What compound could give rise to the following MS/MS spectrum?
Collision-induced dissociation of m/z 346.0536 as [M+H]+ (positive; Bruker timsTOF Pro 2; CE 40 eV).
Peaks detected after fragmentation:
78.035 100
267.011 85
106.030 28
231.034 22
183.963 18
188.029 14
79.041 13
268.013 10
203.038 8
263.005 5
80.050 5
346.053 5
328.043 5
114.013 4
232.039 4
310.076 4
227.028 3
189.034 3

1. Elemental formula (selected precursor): C15H13ClN5OS+
2. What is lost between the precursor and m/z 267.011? C5H5N
3. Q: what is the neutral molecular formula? C15H12ClN5OS
4. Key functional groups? amide, benzene ring, pyridine, aryl chloride
5. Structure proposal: Cn1cnnc1Sc1ccc(NC(=O)c2ccccn2)cc1Cl
